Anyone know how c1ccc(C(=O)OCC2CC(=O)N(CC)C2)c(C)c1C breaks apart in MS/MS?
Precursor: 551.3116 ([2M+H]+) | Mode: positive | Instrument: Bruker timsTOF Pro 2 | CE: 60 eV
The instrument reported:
105.070: 190 | 126.092: 60 | 133.065: 1000
Collision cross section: 228.3
